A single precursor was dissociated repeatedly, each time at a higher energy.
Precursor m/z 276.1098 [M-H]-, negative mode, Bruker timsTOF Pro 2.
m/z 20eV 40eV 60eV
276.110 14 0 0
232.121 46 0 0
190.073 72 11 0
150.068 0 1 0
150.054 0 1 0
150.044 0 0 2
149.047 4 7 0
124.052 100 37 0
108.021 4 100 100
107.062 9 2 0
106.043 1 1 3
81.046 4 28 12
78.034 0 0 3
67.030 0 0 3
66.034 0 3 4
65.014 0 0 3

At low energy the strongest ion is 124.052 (C5H6N3O-), but at high energy 108.021 (C4H2N3O-) outgrows it.
Neutral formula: C12H15N5O3
Translate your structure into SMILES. Cc1cc(C(=O)Nc2ccn(C(C)(C)C(=O)O)n2)n[nH]1
